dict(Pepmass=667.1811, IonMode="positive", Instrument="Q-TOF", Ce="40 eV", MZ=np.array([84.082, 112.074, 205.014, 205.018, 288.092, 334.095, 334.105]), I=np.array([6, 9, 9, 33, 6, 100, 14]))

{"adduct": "[2M+H]+", "neutral_mass": "333.0880", "precursor_ion": "C32H33Cl2N6O6+", "formula": "C16H16ClN3O3", "smiles": "CC1(C(=O)O)CCN(C(=O)c2cnn(-c3ccc(Cl)cc3)c2)C1"}
